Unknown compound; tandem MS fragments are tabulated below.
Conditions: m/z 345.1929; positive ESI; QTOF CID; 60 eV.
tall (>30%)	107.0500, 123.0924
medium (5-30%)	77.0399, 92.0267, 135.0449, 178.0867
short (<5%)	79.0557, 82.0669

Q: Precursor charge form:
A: [M+H]+
Q: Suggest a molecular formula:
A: C18H24N4O3
Q: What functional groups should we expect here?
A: amide, methoxy, benzene ring, pyrazole
Q: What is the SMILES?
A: Cn1nc(C)c(CC(=O)NCCNC(=O)c2cccc(OC)c2)c1C
